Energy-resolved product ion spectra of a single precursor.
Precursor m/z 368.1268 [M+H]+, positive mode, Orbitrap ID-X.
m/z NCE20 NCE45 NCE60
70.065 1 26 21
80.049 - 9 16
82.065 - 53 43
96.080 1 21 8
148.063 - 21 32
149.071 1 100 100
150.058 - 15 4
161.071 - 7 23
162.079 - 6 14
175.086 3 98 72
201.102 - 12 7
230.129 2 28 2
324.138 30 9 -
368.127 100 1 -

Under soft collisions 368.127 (C16H22N3O5S+) leads; under hard collisions 149.071 (C8H9N2O+) leads.
fragments	324.138 C15H22N3O3S+; 230.129 C13H16N3O+; 201.102 C12H13N2O+; 175.086 C10H11N2O+; 162.079 C9H10N2O+; 161.071 C9H9N2O+; 150.058 C5H12NO2S+; 149.071 C8H9N2O+
formula	C16H21N3O5S
smiles	c12cc(C)ccc1oc(N1CCN(CCS(=O)(=O)CC(=O)O)CC1)n2
